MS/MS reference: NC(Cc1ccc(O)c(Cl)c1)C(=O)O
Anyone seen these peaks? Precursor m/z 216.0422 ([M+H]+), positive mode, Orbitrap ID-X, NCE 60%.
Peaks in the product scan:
135.0679   1000 <C8H9NO+> | 134.0600   529 <C8H8NO+> | 125.0152   450 <C7H6Cl+> | 129.0101   289 <C6H6ClO+> | 106.0650   190 <C7H8N+> | 153.0102   161 <C8H6ClO+> | 94.0412   154 | 111.0440   146
